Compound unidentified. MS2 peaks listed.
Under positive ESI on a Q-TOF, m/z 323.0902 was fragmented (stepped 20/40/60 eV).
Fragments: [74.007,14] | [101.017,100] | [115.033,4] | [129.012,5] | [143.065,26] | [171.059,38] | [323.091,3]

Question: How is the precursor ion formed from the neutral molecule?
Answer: [M+H]+
Question: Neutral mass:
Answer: 322.0824
Question: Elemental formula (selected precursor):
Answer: C10H14F3N6OS+
Question: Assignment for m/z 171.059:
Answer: C7H11N2OS+
Question: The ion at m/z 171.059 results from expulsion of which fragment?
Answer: C3H3F3N4
Question: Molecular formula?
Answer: C10H13F3N6OS
Question: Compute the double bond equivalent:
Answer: 6
Question: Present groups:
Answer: thioether, trifluoromethyl
Question: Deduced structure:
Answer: CC(C)c1noc(C(C)Sc2nnnn2CC(F)(F)F)n1
Question: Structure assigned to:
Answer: 5-({1-[3-(propan-2-yl)-1,2,4-oxadiazol-5-yl]ethyl}sulfanyl)-1-(2,2,2-trifluoroethyl)-1H-1,2,3,4-tetrazole
